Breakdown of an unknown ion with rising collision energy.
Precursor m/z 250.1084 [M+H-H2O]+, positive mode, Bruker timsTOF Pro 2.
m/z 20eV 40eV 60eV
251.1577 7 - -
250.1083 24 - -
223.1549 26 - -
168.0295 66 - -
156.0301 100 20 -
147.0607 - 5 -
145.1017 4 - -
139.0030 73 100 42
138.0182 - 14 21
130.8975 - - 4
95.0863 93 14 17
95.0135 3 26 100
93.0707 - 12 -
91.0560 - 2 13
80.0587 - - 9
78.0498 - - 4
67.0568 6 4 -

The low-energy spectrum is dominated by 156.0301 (C6H6NO4+), the high-energy spectrum by 95.0135 (C5H3O2+).
formula: C13H17NO5
smiles: O=C(O)c1ccc(C(=O)NCC2CCCCC2O)o1
